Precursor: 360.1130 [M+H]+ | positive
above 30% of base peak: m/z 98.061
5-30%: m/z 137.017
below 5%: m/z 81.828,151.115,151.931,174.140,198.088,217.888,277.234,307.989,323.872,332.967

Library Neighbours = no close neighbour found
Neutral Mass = 359.1052
Formula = C16H17N5O3S
Smiles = c1csc(-c2noc(C3COCCN3Cc3nc(C4CC4)no3)n2)c1
Instrument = Bruker timsTOF Pro 2
Collision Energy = 60 eV
Ccs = 259.7
